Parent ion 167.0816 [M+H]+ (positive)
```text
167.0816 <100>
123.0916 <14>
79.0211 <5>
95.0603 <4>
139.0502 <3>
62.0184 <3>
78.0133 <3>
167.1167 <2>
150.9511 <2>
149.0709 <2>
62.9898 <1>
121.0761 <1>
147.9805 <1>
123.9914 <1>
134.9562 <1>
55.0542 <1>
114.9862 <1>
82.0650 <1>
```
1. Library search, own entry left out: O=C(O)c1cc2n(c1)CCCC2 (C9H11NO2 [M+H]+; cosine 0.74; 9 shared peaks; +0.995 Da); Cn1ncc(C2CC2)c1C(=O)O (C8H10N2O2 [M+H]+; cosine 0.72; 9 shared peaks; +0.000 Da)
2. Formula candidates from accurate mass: C8H10N2O2 (+0.6 ppm)
3. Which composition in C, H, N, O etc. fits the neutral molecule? C8H10N2O2
4. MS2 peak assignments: 139.0502 C6H7N2O2+, 123.0916 C7H11N2+, 95.0603 C5H7N2+
5. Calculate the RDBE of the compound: 5
6. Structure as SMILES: Cn1nc2c(c1C(=O)O)CCC2
7. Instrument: Orbitrap ID-X
8. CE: NCE 20
